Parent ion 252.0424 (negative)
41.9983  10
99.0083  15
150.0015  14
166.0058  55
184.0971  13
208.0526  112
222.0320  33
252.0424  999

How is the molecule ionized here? [M-H]-
Elemental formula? C12H12ClNO3
Top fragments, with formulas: 222.0320 C11H9ClNO2-; 208.0526 C11H11ClNO-; 166.0058 C8H5ClNO-
Characteristic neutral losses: CH2O (formaldehyde) to 222.0320; CO2 (carbon dioxide) to 208.0526
Can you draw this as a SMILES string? O=C(O)C1CC(=O)N(Cc2ccccc2Cl)C1
Instrument: Orbitrap ID-X
Energy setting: NCE 20/30/60 merged
